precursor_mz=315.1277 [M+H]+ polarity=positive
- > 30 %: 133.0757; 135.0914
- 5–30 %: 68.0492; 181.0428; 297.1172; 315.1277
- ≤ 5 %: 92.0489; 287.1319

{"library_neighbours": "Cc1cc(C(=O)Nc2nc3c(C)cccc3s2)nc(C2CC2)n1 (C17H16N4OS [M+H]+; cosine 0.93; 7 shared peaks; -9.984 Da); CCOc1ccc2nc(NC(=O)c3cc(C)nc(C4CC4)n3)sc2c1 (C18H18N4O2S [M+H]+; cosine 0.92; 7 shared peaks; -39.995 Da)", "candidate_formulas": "C16H18N4OS (+0.9 ppm), C12H21ClF2N2O3 (-1.4 ppm), C13H16F6N2 (-4.3 ppm), C15H23ClN2OS (-4.9 ppm); 22 CHNOPSFCl formulas within 5 ppm", "formula": "C16H18N4OS", "fragments": "181.0428 C8H9N2OS+, 135.0914 C8H11N2+, 133.0757 C8H9N2+", "groups": "amide; thiazole; pyrimidine", "smiles": "C1CCCc2nc(NC(=O)c3cc(C)nc(C4CC4)n3)sc21", "name": "2-Cyclopropyl-6-methyl-N-(4,5,6,7-tetrahydro-1,3-benzothiazol-2-yl)pyrimidine-4-carboxamide", "instrument": "Orbitrap ID-X", "collision_energy": "NCE 45%"}
